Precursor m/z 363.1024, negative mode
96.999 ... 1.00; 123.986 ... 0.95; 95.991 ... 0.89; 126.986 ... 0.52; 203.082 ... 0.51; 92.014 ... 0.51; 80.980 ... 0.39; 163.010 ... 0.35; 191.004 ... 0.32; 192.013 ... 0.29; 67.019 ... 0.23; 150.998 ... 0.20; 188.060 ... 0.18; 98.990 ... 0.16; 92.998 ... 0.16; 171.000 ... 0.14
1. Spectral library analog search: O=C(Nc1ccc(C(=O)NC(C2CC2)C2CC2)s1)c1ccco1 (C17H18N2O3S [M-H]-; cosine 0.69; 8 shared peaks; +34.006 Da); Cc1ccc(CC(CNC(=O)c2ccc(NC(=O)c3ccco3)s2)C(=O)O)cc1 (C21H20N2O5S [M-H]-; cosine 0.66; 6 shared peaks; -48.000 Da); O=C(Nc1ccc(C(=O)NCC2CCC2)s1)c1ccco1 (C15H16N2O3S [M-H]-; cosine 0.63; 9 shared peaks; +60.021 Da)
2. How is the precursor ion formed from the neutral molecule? [M-H]-
3. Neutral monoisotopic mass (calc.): 364.1093
4. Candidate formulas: C11H19F3N2O8 (+0.9 ppm), C17H20N2O5S (+1.1 ppm), C13H13F5N6O (+7.1 ppm); 122 CHNOPSFCl formulas within 10 ppm
5. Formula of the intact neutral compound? C17H20N2O5S
6. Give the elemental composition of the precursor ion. C17H19N2O5S-
7. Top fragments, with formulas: 123.986 C5H2NOS-; 96.999 C4H3NS-; 95.991 C4H2NS-
8. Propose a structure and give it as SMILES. COC(=O)C(CC(C)C)NC(=O)c1ccc(NC(=O)c2ccco2)s1
9. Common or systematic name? methyl 2-{[5-(furan-2-amido)thiophen-2-yl]formamido}-4-methylpentanoate
10. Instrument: Bruker timsTOF Pro 2
11. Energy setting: 60 eV
12. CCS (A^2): 196.8
